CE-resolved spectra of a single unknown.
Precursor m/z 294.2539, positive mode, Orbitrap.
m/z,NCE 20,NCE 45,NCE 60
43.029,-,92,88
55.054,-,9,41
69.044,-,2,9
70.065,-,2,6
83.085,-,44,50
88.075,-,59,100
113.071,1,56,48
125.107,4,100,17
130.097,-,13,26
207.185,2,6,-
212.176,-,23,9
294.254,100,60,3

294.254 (C17H32N3O+) rules the low-energy spectrum, and 88.075 (C4H10NO+) rules the high-energy one.
Ionization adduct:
[M+H]+
Base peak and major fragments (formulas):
212.176 C11H22N3O+, 130.097 C5H12N3O+, 125.107 C7H13N2+, 113.071 C5H9N2O+, 88.075 C4H10NO+, 83.085 C6H11+, 55.054 C4H7+
Proposed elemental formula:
C17H31N3O
Output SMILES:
C1CCC(N=C(NC2CCCCC2)N2CCOCC2)CC1
